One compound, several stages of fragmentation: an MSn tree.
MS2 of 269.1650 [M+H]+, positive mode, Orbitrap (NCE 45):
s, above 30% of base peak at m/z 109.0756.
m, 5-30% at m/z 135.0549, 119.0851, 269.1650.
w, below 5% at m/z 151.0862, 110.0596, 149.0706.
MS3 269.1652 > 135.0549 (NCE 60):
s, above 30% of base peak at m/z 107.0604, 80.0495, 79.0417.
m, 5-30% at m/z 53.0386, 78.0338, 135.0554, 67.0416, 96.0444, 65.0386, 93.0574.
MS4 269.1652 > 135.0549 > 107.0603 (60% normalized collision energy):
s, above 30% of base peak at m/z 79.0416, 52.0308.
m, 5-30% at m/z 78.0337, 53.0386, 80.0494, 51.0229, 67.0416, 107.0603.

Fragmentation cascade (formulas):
C17H21N2O+ -(C10H14)-> C7H7N2O+ -(CO)-> C6H7N2+
{"formula": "C17H20N2O", "smiles": "Cc1ccncc1NC(=O)CC(C)(C)c1ccccc1"}
